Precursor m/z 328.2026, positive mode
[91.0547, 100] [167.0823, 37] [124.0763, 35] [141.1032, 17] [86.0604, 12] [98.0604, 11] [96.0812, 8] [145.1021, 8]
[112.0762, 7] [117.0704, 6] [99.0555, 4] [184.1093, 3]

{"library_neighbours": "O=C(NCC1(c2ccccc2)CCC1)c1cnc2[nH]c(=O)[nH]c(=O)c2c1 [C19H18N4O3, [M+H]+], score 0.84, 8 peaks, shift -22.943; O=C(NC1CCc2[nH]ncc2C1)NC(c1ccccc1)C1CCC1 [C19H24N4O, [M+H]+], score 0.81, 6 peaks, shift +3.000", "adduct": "[M+H]+", "formula": "C19H25N3O2", "precursor_ion": "C19H26N3O2+", "fragments": "167.0823 C8H11N2O2+, 141.1032 C7H13N2O+, 124.0763 C7H10NO+, 91.0547 C7H7+, 86.0604 C4H8NO+", "smiles": "O=C(NC(CC1CC1)c1ccccc1)N1CC(N2CCCC2=O)C1", "instrument": "Bruker timsTOF Pro 2", "collision_energy": "40 eV", "ccs": "179.9"}
